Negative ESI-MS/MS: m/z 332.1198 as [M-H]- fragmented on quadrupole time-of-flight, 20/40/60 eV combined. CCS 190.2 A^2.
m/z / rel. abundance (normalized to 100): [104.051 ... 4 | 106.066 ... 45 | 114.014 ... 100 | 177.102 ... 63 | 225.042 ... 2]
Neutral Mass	333.1259
Precursor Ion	C15H18N5O2S-
Fragments	177.102 C10H13N2O-, 114.014 C3H4N3S-, 106.066 C7H8N-
Formula	C15H19N5O2S
Rdbe	9
Groups	amide; thioether; benzene ring
Smiles	Cc1ccc(NC(=O)CN(C)C(=O)CSc2nncn2C)cc1
